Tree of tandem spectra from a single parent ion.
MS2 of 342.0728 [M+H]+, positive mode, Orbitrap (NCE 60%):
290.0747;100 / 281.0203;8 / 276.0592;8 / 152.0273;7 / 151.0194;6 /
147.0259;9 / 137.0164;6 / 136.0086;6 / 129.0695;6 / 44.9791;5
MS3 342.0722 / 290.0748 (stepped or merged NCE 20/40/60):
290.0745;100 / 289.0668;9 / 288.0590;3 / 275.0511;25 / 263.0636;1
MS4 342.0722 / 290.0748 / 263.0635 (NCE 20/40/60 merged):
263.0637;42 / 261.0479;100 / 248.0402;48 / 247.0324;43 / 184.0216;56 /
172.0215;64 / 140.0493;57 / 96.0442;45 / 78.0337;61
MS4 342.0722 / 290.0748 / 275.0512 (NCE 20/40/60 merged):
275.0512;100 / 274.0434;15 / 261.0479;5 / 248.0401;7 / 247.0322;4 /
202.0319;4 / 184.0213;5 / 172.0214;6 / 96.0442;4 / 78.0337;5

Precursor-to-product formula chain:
C17H16N3OS2+, minus H4OS gives C17H12N3S+, minus CHN gives C16H11N2S+
C17H16N3OS2+, minus H4OS gives C17H12N3S+, minus CH3 gives C16H9N3S+
{"formula": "C17H15N3OS2", "smiles": "CC(O)(CNc1nc2cnccc2s1)c1cc2ccccc2s1"}
